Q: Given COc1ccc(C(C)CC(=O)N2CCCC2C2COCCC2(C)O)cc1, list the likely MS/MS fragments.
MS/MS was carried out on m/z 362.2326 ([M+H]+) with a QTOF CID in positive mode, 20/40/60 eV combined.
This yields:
m/z | Relative intensity
344.2230 | 100
135.0810 | 57
70.0661 | 56
362.2337 | 17
246.1499 | 15
105.0705 | 13
314.2119 | 11
138.1283 | 10
168.1394 | 8
150.1284 | 6
103.0549 | 4
79.0552 | 4
77.0395 | 3
120.0575 | 3
148.1126 | 2
Ion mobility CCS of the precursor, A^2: 181.2
